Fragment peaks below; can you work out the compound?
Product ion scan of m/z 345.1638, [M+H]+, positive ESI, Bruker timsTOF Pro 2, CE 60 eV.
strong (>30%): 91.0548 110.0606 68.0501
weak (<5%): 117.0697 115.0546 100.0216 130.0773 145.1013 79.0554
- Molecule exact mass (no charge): 344.1558
- PRECURSOR_FORMULA: C19H25N2O2S+
- Key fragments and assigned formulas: 117.0697 C9H9+; 115.0546 C9H7+; 110.0606 C6H8NO+; 91.0548 C7H7+; 68.0501 C4H6N+
- Which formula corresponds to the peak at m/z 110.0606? C6H8NO+
- Loss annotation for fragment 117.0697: C10H16N2O2S
- Which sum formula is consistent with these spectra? C19H24N2O2S
- Unsaturation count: 9
- Substructure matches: amide, thioether, benzene ring
- Annotated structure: Cc1noc(C)c1CSCC(=O)NCC1(c2ccccc2)CCC1
